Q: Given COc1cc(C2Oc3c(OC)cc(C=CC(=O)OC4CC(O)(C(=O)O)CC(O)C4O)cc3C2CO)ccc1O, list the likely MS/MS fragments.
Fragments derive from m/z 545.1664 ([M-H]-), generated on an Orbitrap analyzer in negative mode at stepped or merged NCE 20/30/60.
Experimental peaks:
    353.100 [1.00]
    341.100 [0.68] "C19H17O6-"
    267.065 [0.39] "C16H11O4-"
    371.111 [0.37] "C20H19O7-"
    173.045 [0.33] "C7H9O5-"
    323.054 [0.24]
    279.065 [0.24] "C17H11O4-"
    191.056 [0.18] "C7H11O6-"
    282.088 [0.14] "C17H14O4-"
    545.163 [0.10] "C27H29O12-"
    93.035 [0.10] "C6H5O-"
    338.077 [0.09] "C19H14O6-"
